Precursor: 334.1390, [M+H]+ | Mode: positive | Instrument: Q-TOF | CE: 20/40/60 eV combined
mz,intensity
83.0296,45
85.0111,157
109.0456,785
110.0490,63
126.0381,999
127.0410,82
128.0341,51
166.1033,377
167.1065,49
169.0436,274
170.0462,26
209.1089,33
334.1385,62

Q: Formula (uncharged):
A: C17H20FN3OS
Q: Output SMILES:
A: C1CC1N(Cc1ccccc1F)C(=O)NC(C)c1csc(C)n1
